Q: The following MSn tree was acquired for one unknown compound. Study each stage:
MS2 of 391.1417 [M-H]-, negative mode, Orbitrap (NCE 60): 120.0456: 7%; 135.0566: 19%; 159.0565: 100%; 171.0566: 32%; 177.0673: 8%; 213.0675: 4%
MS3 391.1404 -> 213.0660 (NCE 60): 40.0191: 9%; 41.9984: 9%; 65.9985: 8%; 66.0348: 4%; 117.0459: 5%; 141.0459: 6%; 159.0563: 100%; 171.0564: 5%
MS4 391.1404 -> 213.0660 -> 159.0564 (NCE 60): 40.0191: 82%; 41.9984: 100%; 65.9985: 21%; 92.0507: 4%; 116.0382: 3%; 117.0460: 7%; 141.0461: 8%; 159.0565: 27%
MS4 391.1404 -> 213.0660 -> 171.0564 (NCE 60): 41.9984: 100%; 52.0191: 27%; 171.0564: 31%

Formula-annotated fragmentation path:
C21H19N4O4- -(C9H10N2O2)-> C12H9N2O2- -(C3H2O)-> C9H7N2O-
C21H19N4O4- -(C9H10N2O2)-> C12H9N2O2- -(C2H2O)-> C10H7N2O-
{"formula": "C21H20N4O4", "smiles": "CN1C(=O)COc2cc(NC(=O)CCCc3nc(=O)c4ccccc4[nH]3)ccc21"}
